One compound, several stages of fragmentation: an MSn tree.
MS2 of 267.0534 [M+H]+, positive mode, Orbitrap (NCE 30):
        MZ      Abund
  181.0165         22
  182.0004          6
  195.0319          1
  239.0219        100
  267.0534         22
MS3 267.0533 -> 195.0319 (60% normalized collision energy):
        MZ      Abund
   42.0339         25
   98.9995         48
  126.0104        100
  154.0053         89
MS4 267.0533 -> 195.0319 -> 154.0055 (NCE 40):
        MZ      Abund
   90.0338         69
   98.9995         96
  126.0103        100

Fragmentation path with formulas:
C12H12ClN2O3+ -(C3H4O2)-> C9H8ClN2O+ -(C2H3N)-> C7H5ClNO+
Q: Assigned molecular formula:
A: C12H11ClN2O3
Q: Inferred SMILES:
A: CCOC(=O)Cn1cnc2cc(Cl)ccc2c1=O
